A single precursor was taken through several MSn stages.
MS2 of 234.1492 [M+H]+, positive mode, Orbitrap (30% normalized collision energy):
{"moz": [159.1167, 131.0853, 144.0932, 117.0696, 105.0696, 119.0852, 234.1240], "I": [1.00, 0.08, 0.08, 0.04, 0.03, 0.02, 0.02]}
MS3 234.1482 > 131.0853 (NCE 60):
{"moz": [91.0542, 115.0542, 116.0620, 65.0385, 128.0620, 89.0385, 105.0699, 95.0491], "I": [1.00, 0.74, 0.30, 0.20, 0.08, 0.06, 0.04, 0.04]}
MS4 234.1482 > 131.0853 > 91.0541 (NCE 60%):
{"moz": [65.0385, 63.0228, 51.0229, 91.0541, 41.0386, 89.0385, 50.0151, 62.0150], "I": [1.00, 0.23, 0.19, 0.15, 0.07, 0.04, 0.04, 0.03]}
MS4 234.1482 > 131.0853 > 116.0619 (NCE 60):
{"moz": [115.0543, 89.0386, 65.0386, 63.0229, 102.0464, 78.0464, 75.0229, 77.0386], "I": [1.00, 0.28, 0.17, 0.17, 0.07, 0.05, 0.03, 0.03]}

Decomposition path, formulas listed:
C14H20NO2+ -(C4H9NO2)-> C10H11+ -(C3H4)-> C7H7+
C14H20NO2+ -(C4H9NO2)-> C10H11+ -(CH3)-> C9H8+
FORMULA	C14H19NO2
SMILES	Cc1cccc(C2CCCN2CC(=O)O)c1C
